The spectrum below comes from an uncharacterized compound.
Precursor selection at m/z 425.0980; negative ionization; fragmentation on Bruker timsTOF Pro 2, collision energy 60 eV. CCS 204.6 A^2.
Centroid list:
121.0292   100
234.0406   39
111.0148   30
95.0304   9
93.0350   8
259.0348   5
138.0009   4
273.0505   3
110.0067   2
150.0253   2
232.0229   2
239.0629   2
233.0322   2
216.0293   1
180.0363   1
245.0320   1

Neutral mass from [M-H]-: 425.0980 + 1.0073 = 426.1053 Da.
Got 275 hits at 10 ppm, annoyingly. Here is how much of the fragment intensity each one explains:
C20H13F3N6O2 +0.2 ppm, 100%
C13H21F2N6O4PS +0.5 ppm, 100%
C22H19FN2O4S +0.8 ppm, 100%
C21H17F2N4O2P -1.0 ppm, 100%
No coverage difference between C22H19FN2O4S and C20H13F3N6O2 was observed; formula = C22H19FN2O4S (+0.8 ppm, RDBE 14).
The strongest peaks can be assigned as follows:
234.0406 C12H9FNOS-, loss of C10H9NO3
121.0292 C7H5O2-, loss of C15H13FN2O2S
111.0148 C5H5NS-, loss of C17H13FNO4
95.0304 C6H4F-, loss of C16H14N2O4S
93.0350 C6H5O-, loss of C16H13FN2O3S
Which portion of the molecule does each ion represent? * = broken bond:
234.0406 *c1sc(NC(=O)c2cccc(F)c2)cc1C
111.0148 *Nc1cc(C)c(*)s1
95.0304 *c1cccc(F)c1
93.0350 *c1ccc(O)cc1*
All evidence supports C22H19FN2O4S with the connectivity Cc1cc(NC(=O)c2cccc(F)c2)sc1C(=O)N1CCOc2cc(O)ccc2C1.
